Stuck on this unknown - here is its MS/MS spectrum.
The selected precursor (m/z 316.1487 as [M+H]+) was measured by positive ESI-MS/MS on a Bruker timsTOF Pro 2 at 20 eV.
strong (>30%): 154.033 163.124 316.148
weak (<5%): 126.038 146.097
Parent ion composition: C17H22N3OS+
Fragment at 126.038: C6H8NS+
Product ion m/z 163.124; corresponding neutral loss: C7H7NOS
Neutral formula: C17H21N3OS
Note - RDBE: 9
Top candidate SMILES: N1(C(=O)Cc2csc(CC)n2)CCC(c2ccccn2)CC1
